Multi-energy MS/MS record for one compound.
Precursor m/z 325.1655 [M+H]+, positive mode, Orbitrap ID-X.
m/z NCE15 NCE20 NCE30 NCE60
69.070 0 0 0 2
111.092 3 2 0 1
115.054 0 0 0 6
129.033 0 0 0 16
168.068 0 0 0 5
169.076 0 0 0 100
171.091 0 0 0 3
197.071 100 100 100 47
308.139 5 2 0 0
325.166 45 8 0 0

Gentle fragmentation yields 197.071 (C12H9N2O+) as the main ion, while stronger fragmentation makes 169.076 (C11H9N2+) the main ion.
1. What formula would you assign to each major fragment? 197.071 C12H9N2O+; 169.076 C11H9N2+; 129.033 C9H5O+
2. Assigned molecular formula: C18H20N4O2
3. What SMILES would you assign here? n1nc(C)ccc1-c1ccc(C(=O)NC2CCC(C(N)=O)C2)cc1
